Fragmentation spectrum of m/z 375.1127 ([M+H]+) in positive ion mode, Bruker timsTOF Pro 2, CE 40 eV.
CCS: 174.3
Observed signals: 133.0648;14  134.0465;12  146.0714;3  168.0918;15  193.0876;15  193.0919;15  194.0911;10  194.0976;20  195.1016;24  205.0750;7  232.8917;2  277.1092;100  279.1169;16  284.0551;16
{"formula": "C17H18N4O4S", "smiles": "COCc1cccc(S(=O)(=O)Nc2cccc(-n3cn[nH]c3=O)c2C)c1"}
